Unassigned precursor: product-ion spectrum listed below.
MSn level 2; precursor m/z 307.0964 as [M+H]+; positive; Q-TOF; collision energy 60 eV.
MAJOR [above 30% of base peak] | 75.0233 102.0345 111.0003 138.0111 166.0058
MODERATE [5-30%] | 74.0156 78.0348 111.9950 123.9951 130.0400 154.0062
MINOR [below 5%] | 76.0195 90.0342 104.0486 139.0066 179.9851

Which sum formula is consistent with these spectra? C14H15ClN4O2
Inferred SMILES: Cc1noc(CNc2ccc(C(=O)NC3CC3)c(Cl)c2)n1
